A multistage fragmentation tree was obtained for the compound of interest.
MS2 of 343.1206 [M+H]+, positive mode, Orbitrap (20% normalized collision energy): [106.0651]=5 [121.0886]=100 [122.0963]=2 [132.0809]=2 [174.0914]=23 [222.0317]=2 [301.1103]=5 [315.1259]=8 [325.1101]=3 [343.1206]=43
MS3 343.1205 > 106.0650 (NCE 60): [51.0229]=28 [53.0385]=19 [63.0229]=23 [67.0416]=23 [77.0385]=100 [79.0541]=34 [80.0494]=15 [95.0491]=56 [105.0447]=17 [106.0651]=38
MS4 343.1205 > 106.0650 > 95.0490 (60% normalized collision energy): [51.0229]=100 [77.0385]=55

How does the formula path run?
C19H20ClN2O2+ -(C12H12ClNO2)-> C7H8N+
1. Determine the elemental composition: C19H19ClN2O2
2. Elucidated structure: O=C1C(Nc2ccc(CC)cc2)CC(=O)N1c1ccc(Cl)cc1C
